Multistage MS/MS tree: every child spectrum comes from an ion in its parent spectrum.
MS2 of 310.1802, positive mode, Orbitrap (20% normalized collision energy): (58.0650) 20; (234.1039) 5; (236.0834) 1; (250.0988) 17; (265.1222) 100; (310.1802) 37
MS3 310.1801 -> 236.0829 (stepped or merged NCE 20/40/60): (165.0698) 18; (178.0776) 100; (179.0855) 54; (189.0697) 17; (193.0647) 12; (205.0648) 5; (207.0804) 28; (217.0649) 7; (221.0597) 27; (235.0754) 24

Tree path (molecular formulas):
C20H24NO2+ -(C4H12N)-> C16H12O2+
Q: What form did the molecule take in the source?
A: [M+H]+
Q: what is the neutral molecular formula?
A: C20H23NO2
Q: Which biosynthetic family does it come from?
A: Alkaloids > Tyrosine alkaloids > Aporphine alkaloids
Q: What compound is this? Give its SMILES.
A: COc1cc(CCN(C)C)c2ccc3ccccc3c2c1OC
Q: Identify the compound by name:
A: Atherosperminine
